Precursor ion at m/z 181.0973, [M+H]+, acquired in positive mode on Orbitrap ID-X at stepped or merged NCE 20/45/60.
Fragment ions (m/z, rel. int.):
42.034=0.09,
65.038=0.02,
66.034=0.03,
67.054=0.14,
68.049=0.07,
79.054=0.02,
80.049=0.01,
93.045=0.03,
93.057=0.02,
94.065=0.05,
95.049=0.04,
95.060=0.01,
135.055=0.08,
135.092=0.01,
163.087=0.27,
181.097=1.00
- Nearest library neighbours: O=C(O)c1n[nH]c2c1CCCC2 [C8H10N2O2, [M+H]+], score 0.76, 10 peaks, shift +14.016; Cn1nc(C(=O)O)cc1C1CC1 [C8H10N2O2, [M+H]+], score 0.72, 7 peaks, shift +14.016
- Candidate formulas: C9H12N2O2 (+0.8 ppm)
- Molecular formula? C9H12N2O2
- Neutral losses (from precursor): H2O (water) to 163.087
- Which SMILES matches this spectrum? C1CCc2c(C(=O)O)nn(C)c2C1
- Name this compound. 1-METHYL-4,5,6,7-TETRAHYDRO-1H-INDAZOLE-3-CARBOXYLIC ACID
